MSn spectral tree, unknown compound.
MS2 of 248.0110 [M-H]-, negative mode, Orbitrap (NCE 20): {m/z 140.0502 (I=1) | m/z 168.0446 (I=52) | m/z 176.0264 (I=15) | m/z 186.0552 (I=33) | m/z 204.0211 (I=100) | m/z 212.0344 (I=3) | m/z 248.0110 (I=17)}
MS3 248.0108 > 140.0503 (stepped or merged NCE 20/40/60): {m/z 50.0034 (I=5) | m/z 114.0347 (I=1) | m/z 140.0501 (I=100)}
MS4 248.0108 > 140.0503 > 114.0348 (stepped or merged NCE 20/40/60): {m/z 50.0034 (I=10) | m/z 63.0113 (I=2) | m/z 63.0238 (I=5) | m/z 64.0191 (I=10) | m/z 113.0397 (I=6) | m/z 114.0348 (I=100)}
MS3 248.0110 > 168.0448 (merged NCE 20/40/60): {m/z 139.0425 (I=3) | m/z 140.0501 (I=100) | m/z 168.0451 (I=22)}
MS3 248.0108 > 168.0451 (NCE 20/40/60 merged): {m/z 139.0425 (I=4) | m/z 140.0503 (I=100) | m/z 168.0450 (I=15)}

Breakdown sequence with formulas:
C12H7ClNO3- -(C2HClO3)-> C10H6N- -(C2H2)-> C8H4N-
C12H7ClNO3- -(CHClO2)-> C11H6NO-
C12H7ClNO3- -(CHClO2)-> C11H6NO-
- what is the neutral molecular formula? C12H8ClNO3
- Can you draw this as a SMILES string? O=C(O)c1ccc(=O)n(-c2cccc(Cl)c2)c1
